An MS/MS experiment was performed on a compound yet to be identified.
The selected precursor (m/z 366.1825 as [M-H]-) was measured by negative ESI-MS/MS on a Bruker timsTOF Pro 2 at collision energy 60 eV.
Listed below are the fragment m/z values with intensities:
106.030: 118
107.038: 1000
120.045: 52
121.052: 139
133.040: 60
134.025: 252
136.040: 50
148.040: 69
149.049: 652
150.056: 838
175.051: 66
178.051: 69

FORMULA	C21H25N3O3
SMILES	CC(=O)Nc1ccc(O)c(C(=O)N(C)Cc2ccccc2N2CCCC2)c1
NAME	5-acetamido-2-hydroxy-N-methyl-N-{[2-(pyrrolidin-1-yl)phenyl]methyl}benzamide
